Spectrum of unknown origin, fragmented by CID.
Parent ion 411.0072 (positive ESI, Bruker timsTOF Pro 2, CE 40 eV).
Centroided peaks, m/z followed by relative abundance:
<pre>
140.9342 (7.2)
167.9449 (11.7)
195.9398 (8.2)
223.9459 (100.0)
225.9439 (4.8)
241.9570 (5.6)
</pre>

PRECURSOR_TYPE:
[M+H]+
What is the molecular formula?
C16H10BrF3N4O
List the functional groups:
amide; benzene ring; trifluoromethyl; aryl bromide
Resolved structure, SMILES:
O=C(c1cc(Br)cc2nn[nH]c12)N1CCc2c1cccc2C(F)(F)F
